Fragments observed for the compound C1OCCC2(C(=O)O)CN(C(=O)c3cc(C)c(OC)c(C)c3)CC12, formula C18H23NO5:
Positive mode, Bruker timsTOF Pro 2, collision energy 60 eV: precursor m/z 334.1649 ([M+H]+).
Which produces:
77.0386 372 C6H5+
79.0543 460 C6H7+
91.0542 290 C7H7+
103.0546 307 C8H7+
105.0331 38 C7H5O+
105.0702 999 C8H9+
107.0862 33 C8H11+
115.0545 64 C9H7+
119.0491 39 C8H7O+
120.0570 119 C8H8O+
135.0815 38 C9H11O+
148.0534 23 C9H8O2+
163.0762 476 C10H11O2+
Ion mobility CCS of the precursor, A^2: 181.9
